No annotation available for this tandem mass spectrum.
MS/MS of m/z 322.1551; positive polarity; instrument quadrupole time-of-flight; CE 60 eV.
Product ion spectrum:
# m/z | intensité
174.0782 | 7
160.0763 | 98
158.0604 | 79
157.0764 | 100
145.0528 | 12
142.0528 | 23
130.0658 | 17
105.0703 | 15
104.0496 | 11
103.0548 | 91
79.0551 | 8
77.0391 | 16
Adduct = [M+H]+
Neutral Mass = 321.1477
Fragments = 158.0604 C10H8NO+; 157.0764 C10H9N2+; 142.0528 C9H6N2+; 130.0658 C9H8N+; 77.0391 C6H5+
Formula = C19H19N3O2
Rdbe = 12
Smiles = c12ccc(CC)cc1c(=O)[nH]c(CC(=O)Nc1ccc(C)cc1)n2
